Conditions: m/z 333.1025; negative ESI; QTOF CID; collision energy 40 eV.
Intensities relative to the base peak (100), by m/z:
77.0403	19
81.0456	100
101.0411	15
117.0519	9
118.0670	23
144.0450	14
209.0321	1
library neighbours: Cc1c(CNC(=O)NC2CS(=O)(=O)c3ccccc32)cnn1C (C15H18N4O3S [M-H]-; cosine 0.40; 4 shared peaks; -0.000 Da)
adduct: [M-H]-
candidate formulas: C15H18N4O3S (-0.6 ppm), C13H20FN2O5P (+1.2 ppm), C9H19N8O2PS (+2.5 ppm), C22H19ClO (-8.0 ppm); 76 CHNOPSFCl formulas within 10 ppm
formula: C15H18N4O3S
fragments: 118.0670 C8H8N-; 101.0411 C8H5-; 81.0456 C4H5N2-; 77.0403 C6H5-
smiles: Cc1cnn(CCNC(=O)NC2CS(=O)(=O)c3ccccc32)c1
